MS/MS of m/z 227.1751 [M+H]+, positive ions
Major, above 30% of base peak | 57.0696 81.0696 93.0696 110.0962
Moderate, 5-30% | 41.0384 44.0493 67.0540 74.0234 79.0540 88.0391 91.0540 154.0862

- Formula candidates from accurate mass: C12H22N2O2 (-1.3 ppm)
- From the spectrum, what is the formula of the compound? C12H22N2O2
- State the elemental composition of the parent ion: C12H23N2O2+
- Note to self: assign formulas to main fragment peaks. 154.0862 C8H12NO2+, 110.0962 C7H12N+, 93.0696 C7H9+, 81.0696 C6H9+, 57.0696 C4H9+
- Diagnostic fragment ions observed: 57.0696 = butyl cation
- Deduced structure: CC(C)(C)OC(=O)N1CC2CC(N)CC2C1
- Instrument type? Orbitrap ID-X
- CE: NCE 60
